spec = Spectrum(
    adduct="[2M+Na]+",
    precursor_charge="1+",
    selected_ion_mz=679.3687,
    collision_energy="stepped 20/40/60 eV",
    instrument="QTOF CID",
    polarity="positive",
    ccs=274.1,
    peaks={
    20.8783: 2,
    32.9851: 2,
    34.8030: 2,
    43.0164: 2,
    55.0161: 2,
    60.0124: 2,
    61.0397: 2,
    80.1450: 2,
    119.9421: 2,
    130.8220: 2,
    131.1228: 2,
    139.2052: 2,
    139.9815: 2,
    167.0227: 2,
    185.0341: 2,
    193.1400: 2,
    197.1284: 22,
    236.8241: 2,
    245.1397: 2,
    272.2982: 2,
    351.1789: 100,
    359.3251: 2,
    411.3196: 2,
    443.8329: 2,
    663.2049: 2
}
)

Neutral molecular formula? C18H24N4O2
Can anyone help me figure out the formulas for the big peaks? 351.1789 C18H24N4NaO2+
Identify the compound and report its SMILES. CCn1nc(C)c(C(=O)N2CCC(c3cccnc3OC)C2)c1C
